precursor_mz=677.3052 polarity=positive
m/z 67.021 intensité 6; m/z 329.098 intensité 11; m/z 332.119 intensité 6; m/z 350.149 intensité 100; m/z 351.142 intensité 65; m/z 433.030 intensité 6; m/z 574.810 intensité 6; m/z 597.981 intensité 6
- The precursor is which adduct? [2M+Na]+
- Proposed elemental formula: C18H21N3O3
- Instrument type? Bruker timsTOF Pro 2
- Which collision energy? 60 eV
- CCS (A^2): 238.3
